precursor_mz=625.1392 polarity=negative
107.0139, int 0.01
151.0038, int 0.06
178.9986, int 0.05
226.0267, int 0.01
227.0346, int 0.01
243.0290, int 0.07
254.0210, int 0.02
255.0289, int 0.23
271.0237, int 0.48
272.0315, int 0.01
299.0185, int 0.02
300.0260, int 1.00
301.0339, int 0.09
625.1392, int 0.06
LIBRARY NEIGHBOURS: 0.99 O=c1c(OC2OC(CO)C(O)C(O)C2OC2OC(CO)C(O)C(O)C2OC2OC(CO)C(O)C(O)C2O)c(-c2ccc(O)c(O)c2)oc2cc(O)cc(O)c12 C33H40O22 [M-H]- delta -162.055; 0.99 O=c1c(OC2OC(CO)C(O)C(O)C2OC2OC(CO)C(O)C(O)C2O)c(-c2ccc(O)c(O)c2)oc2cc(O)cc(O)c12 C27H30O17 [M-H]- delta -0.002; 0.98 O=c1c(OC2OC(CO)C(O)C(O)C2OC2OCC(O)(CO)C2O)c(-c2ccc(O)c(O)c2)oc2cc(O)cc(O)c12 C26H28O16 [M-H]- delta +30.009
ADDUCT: [M-H]-
NEUTRAL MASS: 626.1483
FORMULA: C27H30O17
PRECURSOR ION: C27H29O17-
FRAGMENTS: 300.0260 C15H8O7-; 271.0237 C14H7O6-; 255.0289 C14H7O5-
CLASS: Flavonoids / Flavonoid glycosides
GROUPS: phenol; alcohol; glycoside; benzene ring
SMILES: C1(Oc2c(-c3ccc(O)c(O)c3)oc3cc(O)cc(O)c3c2=O)OC(CO)C(OC2OC(CO)C(O)C(O)C2O)C(O)C1O
REPORTED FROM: Prunus persica, Prunus dulcis, Prunus avium
INSTRUMENT: Orbitrap ID-X
COLLISION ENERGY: stepped or merged NCE 20/45/60
